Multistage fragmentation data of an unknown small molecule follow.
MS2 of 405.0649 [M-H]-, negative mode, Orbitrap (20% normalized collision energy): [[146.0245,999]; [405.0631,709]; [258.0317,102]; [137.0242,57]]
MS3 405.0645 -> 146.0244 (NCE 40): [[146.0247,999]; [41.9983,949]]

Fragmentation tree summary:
C22H14ClN2O4- -(C14H10ClNO2)-> C8H4NO2-
formula	C22H15ClN2O4
name	CPPHA
smiles	O=C(Nc1ccc(Cl)cc1CN1C(=O)c2ccccc2C1=O)c1ccccc1O
